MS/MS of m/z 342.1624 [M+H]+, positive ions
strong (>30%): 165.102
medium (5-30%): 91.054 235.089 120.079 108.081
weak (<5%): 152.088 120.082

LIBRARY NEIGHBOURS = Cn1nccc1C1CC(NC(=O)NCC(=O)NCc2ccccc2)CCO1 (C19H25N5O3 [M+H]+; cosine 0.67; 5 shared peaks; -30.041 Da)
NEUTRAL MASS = 341.1540
FORMULA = C19H20FN3O2
RDBE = 11
SMILES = O=C(CNC(=O)NC1CC1c1cccc(F)c1)NCc1ccccc1
INSTRUMENT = Bruker timsTOF Pro 2
COLLISION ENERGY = 20 eV
CCS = 252.0
